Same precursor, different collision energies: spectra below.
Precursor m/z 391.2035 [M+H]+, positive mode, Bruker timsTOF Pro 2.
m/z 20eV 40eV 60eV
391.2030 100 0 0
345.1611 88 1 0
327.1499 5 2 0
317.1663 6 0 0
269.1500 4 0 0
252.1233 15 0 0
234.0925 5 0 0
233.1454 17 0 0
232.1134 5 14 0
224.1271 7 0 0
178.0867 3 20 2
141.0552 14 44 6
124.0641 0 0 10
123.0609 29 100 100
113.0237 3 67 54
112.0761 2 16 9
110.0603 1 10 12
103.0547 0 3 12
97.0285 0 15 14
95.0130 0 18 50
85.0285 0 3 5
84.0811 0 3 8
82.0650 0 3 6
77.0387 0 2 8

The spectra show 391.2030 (C21H28FN2O4+) as the strongest signal at low energy, with 123.0609 (C8H8F+) taking its place at high energy.
{"fragments": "345.1611 C19H22FN2O3+, 252.1233 C13H18NO4+, 233.1454 C14H18FN2+, 232.1134 C14H15FNO+, 178.0867 C10H12NO2+, 123.0609 C8H8F+, 113.0237 C5H5O3+, 112.0761 C6H10NO+", "formula": "C21H27FN2O4", "name": "ethyl 1-(4-{[(3-fluoro-4-methylphenyl)methyl]carbamoyl}piperidine-1-carbonyl)cyclopropane-1-carboxylate", "smiles": "CCOC(=O)C1(C(=O)N2CCC(C(=O)NCc3ccc(C)c(F)c3)CC2)CC1"}
